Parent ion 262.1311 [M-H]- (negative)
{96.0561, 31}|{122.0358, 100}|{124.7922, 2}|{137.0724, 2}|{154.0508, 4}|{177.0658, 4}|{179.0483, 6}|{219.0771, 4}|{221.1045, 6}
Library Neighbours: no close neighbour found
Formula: C12H17N5O2
Fragments: 219.0771 C9H9N5O2-; 122.0358 C5H4N3O-; 96.0561 C4H6N3-
Rdbe: 7
Groups: urea; pyrazole
Name: 1-(3-methyl-1H-pyrazol-5-yl)-3-[3-methyl-5-(propan-2-yl)-1,2-oxazol-4-yl]urea
Smiles: Cc1cc(NC(=O)Nc2c(C)noc2C(C)C)[nH]n1
Instrument: Bruker timsTOF Pro 2
Collision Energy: 20 eV
Ccs: 187.0
